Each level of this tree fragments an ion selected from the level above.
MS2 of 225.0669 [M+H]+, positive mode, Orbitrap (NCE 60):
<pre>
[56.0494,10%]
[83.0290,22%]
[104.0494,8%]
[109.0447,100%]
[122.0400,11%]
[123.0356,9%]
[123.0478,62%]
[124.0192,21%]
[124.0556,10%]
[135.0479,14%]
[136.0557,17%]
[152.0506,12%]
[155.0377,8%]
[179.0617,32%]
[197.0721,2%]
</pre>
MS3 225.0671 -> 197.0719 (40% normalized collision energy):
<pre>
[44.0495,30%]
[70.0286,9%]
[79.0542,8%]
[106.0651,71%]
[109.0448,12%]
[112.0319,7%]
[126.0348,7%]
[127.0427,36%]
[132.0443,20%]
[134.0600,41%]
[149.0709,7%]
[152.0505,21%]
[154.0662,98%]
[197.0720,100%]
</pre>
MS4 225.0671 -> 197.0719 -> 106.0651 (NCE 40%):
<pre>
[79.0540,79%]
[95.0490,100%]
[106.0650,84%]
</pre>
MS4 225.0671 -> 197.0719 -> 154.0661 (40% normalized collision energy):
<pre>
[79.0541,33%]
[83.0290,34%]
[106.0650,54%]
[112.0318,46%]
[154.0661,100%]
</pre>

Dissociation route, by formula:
C10H10FN2O3+ -(CO)-> C9H10FN2O2+ -(C2H2FNO2)-> C7H8N+
C10H10FN2O3+ -(CO)-> C9H10FN2O2+ -(CHNO)-> C8H9FNO+
Question: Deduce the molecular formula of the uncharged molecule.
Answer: C10H9FN2O3
Question: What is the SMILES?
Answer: O=C(O)c1cc(N2CCNC2=O)ccc1F
